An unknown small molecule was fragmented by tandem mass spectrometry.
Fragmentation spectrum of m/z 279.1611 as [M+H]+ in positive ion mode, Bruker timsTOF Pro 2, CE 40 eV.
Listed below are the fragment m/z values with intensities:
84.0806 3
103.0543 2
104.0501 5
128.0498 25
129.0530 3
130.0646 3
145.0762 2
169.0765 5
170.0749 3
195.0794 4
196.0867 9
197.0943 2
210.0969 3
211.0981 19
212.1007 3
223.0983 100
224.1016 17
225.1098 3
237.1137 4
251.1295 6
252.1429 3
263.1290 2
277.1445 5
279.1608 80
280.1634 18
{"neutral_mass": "278.1531", "fragments": "251.1295 C15H15N4+; 223.0983 C13H11N4+; 211.0981 C12H11N4+; 196.0867 C12H10N3+; 195.0794 C12H9N3+", "formula": "C17H18N4", "groups": "aniline nitrogen, benzene ring, pyrrolidine, pyrazole, pyrimidine", "smiles": "CC1CCN(c2cc(-c3ccccc3)nc3ccnn23)C1"}
